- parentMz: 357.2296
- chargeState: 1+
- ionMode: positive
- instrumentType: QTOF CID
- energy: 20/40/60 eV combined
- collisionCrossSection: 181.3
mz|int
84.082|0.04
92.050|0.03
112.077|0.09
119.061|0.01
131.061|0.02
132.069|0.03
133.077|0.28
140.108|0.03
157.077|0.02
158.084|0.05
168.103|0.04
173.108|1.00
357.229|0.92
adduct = [M+H]+
neutral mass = 356.2212
precursor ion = C20H29N4O2+
formula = C20H28N4O2
rdbe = 9
groups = amide; benzene ring; piperidine; imidazole
smiles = CCC(=O)N1CCCC(C(=O)NC(C)(C)c2nc3ccccc3n2C)C1
